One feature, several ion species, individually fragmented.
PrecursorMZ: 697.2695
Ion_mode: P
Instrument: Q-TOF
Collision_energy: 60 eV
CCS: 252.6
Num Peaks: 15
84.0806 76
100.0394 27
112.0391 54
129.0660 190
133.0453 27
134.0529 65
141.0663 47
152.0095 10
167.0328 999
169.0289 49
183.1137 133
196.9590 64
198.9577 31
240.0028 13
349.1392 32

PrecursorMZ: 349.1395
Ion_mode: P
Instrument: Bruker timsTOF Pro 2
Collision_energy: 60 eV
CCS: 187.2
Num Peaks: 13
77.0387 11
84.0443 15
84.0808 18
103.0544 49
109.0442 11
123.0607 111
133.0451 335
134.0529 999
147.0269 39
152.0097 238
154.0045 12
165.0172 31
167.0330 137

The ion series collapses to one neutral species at 348.1311 from 697.2695 as [2M+H]+; 348.1322 from 349.1395 as [M+H]+.
Q: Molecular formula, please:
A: C18H21FN2O2S
Q: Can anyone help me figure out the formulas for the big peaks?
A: from the [2M+H]+ precursor, 167.0328 C9H8FS+; 141.0663 C6H9N2O2+; 129.0660 C5H9N2O2+; 112.0391 C5H6NO2+; 84.0806 C5H10N+
Q: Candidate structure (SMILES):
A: O=C(NC1CCSc2c(F)cccc21)C1CC(=O)N(CC2CC2)C1
Q: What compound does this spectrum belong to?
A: 1-(cyclopropylmethyl)-N-(8-fluoro-3,4-dihydro-2H-1-benzothiopyran-4-yl)-5-oxopyrrolidine-3-carboxamide
